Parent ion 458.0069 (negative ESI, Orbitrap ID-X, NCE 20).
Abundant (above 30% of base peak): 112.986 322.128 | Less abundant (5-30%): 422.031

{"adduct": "[M+Cl]-", "candidate_formulas": "C19H18ClNO4S2 (+2.2 ppm), C17H6FN7O6 (+2.7 ppm), C13H11ClN9O4P (+3.5 ppm), C13H12ClF2N5O7 (-4.3 ppm), C13H19ClN5O3PS2 (+4.6 ppm); 138 CHNOPSFCl formulas within 5 ppm", "formula": "C19H18ClNO4S2", "fragments": "422.031 C19H17ClNO4S2-", "smiles": "O=C(NCCc1cccs1)c1ccc(CS(=O)(=O)Cc2ccccc2Cl)o1"}
